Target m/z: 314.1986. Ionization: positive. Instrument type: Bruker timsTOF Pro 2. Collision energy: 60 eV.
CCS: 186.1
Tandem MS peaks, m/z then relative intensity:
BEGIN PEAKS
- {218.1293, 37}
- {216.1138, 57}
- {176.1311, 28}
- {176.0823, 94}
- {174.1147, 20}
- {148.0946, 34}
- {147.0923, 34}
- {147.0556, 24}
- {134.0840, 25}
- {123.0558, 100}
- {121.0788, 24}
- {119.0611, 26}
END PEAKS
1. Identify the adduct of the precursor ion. [M+H]+
2. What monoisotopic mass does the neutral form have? 313.1903
3. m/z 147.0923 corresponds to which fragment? C9H11N2+
4. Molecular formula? C17H23N5O
5. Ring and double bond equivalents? 9
6. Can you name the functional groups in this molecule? amide; aniline nitrogen; pyridine; pyrrolidine; pyrazole
7. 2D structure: Cc1cc(CNC(=O)c2cc(C)nn2C)cc(N2CCCC2)n1
